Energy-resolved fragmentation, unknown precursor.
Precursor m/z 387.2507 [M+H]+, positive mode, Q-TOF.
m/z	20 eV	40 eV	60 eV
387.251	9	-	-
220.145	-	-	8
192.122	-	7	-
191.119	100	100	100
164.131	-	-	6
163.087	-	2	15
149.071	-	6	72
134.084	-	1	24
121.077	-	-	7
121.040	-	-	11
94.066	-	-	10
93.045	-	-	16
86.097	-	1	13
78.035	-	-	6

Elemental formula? C20H30N6O2. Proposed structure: CCCN(CC)c1ccc(C(=O)N2CCCC(c3nc(N(C)C)no3)C2)cn1.
